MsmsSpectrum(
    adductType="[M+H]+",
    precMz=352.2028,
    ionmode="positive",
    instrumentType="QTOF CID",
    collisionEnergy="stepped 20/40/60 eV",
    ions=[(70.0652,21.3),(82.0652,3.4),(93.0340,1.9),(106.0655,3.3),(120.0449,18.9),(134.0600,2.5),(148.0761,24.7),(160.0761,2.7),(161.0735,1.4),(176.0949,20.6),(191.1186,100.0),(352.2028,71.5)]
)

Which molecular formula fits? C21H25N3O2. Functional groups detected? amide; phenol; tertiary amine; aniline nitrogen; benzene ring; piperazine. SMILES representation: O=C(CN1CCN(c2ccccc2O)CC1)N1CCCc2ccccc21.
